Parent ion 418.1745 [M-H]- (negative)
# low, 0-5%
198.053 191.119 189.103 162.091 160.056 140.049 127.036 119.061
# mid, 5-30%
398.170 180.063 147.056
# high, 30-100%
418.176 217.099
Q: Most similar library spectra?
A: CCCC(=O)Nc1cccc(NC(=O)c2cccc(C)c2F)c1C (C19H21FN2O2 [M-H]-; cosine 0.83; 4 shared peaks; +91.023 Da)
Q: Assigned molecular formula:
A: C22H24F3N3O2
Q: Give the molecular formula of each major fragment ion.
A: 398.170 C22H22F2N3O2-; 217.099 C12H13N2O2-; 180.063 C10H8F2N-; 147.056 C8H7N2O-; 127.036 C7H5F2-
Q: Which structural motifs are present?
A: amide; urea; benzene ring; trifluoromethyl
Q: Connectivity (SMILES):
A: CC(C)C(=O)Nc1cccc(CNC(=O)N2CCc3cccc(C(F)(F)F)c3C2)c1
Q: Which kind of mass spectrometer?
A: Bruker timsTOF Pro 2
Q: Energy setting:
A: stepped 20/40/60 eV
Q: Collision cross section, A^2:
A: 196.8
